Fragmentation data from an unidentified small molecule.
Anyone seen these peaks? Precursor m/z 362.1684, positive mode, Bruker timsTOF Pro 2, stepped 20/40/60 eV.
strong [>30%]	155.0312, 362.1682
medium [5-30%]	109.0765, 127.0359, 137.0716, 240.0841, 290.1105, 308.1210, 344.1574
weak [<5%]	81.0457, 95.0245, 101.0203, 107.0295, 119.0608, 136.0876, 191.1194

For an [M+H]+ ion, the uncharged species has mass 362.1684 - 1.0073 = 361.1611 Da.
67 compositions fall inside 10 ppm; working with C19H21F2N3O2 (+2.6 ppm; RDBE 10).
Candidate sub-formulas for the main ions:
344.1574 C19H20F2N3O+, loss of water (H2O)
308.1210 C15H16F2N3O2+, loss of C4H6
290.1105 C15H14F2N3O+, loss of C4H8O
240.0841 C12H12F2NO2+, loss of C7H10N2
155.0312 C8H5F2O+, loss of C11H17N3O
127.0359 C7H5F2+, loss of C12H17N3O2
119.0608 C7H7N2+, loss of C12H15F2NO2
109.0765 C6H9N2+, loss of C13H13F2NO2
95.0245 C4H3N2O+, loss of C15H19F2NO
Fragments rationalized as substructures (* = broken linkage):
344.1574 *CCC(NC(=O)c1c(F)ccc(C)c1F)C(*)c1ccnn1CC1CC1
308.1210 *n1nccc1C1OCCC1NC(=O)c1c(F)ccc(C)c1F
240.0841 *C1OCCC1NC(=O)c1c(F)ccc(C)c1F
155.0312 *C(=O)c1c(F)ccc(C)c1F
These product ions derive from Cc1ccc(F)c(C(=O)NC2CCOC2c2ccnn2CC2CC2)c1F, molecular formula C19H21F2N3O2.
